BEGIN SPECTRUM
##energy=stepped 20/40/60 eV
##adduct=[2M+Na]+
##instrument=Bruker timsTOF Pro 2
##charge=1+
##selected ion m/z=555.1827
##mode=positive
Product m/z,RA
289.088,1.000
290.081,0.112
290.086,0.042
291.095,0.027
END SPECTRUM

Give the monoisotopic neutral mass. 266.0979. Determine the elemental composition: C12H12F2N4O.
